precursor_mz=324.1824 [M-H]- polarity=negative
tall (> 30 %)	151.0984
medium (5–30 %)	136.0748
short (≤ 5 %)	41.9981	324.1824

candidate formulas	C18H23N5O (-1.8 ppm), C13H23F4N5 (+2.2 ppm), C17H27NO5 (+2.3 ppm), C10H25ClFN9 (-2.7 ppm), C15H29F2NO2S (+3.0 ppm); 10 CHNOPSFCl formulas within 5 ppm
formula	C18H23N5O
name	rac-1-[3-(dimethylamino)-6-methylpyridazin-4-yl]-3-[(1R,2S)-1-methyl-2,3-dihydro-1H-inden-2-yl]urea
smiles	Cc1cc(NC(=O)NC2Cc3ccccc3C2C)c(N(C)C)nn1
instrument	Orbitrap ID-X
collision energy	merged NCE 20/30/60
